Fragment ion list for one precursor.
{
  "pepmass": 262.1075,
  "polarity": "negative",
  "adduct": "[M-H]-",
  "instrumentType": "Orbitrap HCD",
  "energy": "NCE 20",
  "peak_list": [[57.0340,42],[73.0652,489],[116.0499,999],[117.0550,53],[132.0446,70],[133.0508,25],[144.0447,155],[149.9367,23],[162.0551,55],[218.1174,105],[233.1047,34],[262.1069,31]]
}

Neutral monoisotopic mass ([M-H]-): 262.1075 + 1.0073 = 263.1148 Da
8 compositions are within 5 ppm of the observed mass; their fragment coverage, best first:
C14H17NO4 -3.7 ppm, 98%
C7H14FN7O3 +2.1 ppm, 91%
C5H16F3N7S +3.0 ppm, 50%
C15H18FNS +1.4 ppm, 49%
C8H18N5O3P +0.2 ppm, 39%
Fragment-based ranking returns C14H17NO4; error = -3.7 ppm, RDBE = 7.
Fragment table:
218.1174 C13H16NO2-, loss of carbon dioxide (CO2)
162.0551 C9H8NO2-, loss of a Boc group, as isobutene + CO2 (C5H8O2)
144.0447 C9H6NO-, loss of C5H10O3
132.0446 C8H6NO-, loss of C6H10O3
116.0499 C8H6N-, loss of C6H10O4
73.0652 C4H9O-, loss of C10H7NO3
57.0340 C3H5O-, loss of C11H11NO3
Structural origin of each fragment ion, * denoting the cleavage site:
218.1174 *C1c2ccccc2CN1C(=O)OC(C)(C)C
162.0551 *N1Cc2ccccc2C1C(=O)O
116.0499 *C1c2ccccc2CN1*
73.0652 *OC(C)(C)C
It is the C14H17NO4 compound drawn as C1c2ccccc2C(C(=O)O)N1C(=O)OC(C)(C)C.
